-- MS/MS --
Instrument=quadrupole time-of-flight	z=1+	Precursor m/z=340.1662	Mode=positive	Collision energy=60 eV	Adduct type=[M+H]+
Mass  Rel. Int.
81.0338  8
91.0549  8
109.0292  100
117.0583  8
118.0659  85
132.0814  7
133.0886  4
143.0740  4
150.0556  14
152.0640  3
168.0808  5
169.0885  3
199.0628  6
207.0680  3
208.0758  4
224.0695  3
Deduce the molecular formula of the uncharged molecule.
C19H21N3O3
Best-matching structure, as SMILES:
CC1Cc2ccccc2N1Cc1occc1C(=O)N1CCNC(=O)C1
